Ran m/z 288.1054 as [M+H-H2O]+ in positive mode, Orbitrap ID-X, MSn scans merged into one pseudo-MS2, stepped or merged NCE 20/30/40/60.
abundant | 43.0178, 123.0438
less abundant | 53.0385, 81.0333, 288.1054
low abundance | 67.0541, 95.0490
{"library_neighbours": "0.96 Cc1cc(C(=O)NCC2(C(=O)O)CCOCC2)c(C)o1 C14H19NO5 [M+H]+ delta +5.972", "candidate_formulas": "C16H19NO3S (+0.4 ppm), C14H13F2N5O (-0.4 ppm), C16H17ClFN3 (-2.7 ppm), C10H22Cl2FN3O2 (+4.5 ppm), C11H19F4NO2S (+4.7 ppm); 19 CHNOPSFCl formulas within 5 ppm", "formula": "C16H19NO3S", "fragments": "123.0438 C7H7O2+; 81.0333 C5H5O+; 53.0385 C4H5+; 43.0178 C2H3O+", "rdbe": "8", "smiles": "Cc1cc(C(=O)NCC2(O)CCCc3sccc32)c(C)o1"}
